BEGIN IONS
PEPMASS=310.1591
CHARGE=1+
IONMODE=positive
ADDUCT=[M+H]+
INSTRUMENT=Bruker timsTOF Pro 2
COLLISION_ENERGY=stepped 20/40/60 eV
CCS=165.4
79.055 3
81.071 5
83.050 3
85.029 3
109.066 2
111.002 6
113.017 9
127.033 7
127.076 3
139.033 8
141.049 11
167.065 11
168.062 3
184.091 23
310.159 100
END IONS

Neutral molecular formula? C15H23N3O2S. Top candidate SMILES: O=C(CC1CCCOC1)N1CCCN(c2nccs2)CC1.
